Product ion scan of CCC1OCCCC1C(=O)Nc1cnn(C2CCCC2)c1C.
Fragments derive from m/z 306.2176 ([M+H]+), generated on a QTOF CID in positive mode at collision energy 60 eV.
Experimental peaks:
m/z 67.0544;0.21(C5H7+) 69.0449;0.06 69.0699;0.07(C5H9+) 71.0495;0.16(C4H7O+) 81.0450;0.82(C4H5N2+) 83.0493;0.07(C5H7O+) 93.0703;0.06(C7H9+) 95.0862;0.31(C7H11+) 96.0563;0.92(C4H6N3+) 98.0718;0.27(C4H8N3+) 107.0248;0.09(C5H3N2O+) 108.0562;0.08(C5H6N3+) 124.0512;1.00(C5H6N3O+) 134.0719;0.08(C7H8N3+) 138.1037;0.05(C7H12N3+) 152.0812;0.07(C7H10N3O+)
CCS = 179.3
